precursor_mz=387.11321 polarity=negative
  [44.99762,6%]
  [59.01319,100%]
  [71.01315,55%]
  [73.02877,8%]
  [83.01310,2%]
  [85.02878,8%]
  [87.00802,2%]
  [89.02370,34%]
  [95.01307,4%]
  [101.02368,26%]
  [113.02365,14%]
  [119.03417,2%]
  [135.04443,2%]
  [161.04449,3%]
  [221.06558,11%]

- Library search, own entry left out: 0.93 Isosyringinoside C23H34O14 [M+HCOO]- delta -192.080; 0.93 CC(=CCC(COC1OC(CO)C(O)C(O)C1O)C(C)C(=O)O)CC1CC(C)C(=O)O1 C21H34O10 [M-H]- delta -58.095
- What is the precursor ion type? [M+HCOO]-
- Molecular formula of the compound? C12H22O11
- Composition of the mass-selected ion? C13H23O13-
- Please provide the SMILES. OCC1OC(OCC2OC(O)C(O)C(O)C2O)C(O)C(O)C1O
- Annotated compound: melibiose
- Organisms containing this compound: Escherichia coli, Homo sapiens and others
- Instrument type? Orbitrap ID-X
- Which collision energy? NCE 60%
